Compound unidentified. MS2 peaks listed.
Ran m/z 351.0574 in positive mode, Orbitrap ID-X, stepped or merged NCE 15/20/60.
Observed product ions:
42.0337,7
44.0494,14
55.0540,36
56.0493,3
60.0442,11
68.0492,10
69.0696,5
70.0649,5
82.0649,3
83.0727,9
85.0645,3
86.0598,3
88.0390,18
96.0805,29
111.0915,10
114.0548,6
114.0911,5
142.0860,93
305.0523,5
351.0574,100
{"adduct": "[M+H]+", "neutral_mass": "350.0503", "precursor_ion": "C13H17ClFN2O4S+", "fragments": "142.0860 C7H12NO2+; 96.0805 C6H10N+; 88.0390 C3H6NO2+; 55.0540 C4H7+; 44.0494 C2H6N+", "formula": "C13H16ClFN2O4S", "rdbe": "6", "groups": "carboxylic acid; tertiary amine; sulfonamide; benzene ring; piperidine; aryl fluoride; aryl chloride", "smiles": "OC(=O)CN1CCC(NS(=O)(=O)c2cc(F)cc(Cl)c2)CC1"}
